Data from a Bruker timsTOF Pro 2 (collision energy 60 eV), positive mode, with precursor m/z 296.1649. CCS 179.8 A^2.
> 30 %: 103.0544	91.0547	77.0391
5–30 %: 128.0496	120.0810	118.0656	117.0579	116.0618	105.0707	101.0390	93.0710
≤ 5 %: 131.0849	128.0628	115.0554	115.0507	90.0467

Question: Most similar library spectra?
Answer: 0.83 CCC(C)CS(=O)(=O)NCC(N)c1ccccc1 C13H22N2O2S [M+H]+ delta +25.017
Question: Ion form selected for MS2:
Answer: [M+H-CH3OH]+
Question: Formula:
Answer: C20H25NO3
Question: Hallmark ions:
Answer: 91.0547 = benzyl/tropylium; 77.0391 = phenyl
Question: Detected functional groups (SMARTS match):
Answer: amide; alcohol; methoxy; benzene ring
Question: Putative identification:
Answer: 2-hydroxy-N-(2-methoxy-2-phenylethyl)-2-methyl-3-phenylbutanamide
Question: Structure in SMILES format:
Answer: COC(CNC(=O)C(C)(O)C(C)c1ccccc1)c1ccccc1
